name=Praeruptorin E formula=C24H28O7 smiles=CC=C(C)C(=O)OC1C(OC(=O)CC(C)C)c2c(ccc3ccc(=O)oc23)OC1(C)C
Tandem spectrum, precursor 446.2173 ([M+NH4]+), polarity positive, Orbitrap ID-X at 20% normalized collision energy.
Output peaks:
55.0539	5	C4H7+
83.0486	59	C5H7O+
215.0702	2	C13H11O3+
227.0700	10	C14H11O3+
283.1327	3	C18H19O3+
327.1225	100	C19H19O5+
